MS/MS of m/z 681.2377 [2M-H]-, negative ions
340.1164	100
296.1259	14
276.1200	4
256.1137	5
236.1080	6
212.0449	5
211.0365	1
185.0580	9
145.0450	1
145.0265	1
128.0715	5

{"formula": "C17H18F3NO3", "precursor_ion": "C34H35F6N2O6-", "smiles": "O=C(O)C1CCN(C(=O)C2CC2c2cccc(C(F)(F)F)c2)CC1", "instrument": "Bruker timsTOF Pro 2", "collision_energy": "60 eV", "ccs": "258.6"}
